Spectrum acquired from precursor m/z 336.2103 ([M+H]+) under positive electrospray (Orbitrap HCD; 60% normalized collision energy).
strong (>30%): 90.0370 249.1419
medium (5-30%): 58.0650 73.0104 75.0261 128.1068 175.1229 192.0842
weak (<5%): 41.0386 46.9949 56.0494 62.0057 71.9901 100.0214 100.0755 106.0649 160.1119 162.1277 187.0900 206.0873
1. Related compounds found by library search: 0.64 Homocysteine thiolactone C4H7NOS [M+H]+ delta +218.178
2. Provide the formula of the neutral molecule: C18H29N3OS
3. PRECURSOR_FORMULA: C18H30N3OS+
4. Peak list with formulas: 249.1419 C14H21N2S+, 192.0842 C11H14NS+, 128.1068 C7H14NO+, 90.0370 C3H8NS+, 58.0650 C3H8N+
5. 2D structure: CCCCc1ccc(NC(=S)NCCCN2CCOCC2)cc1
6. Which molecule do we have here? 1-(4-butylphenyl)-3-[3-(morpholin-4-yl)propyl]thiourea
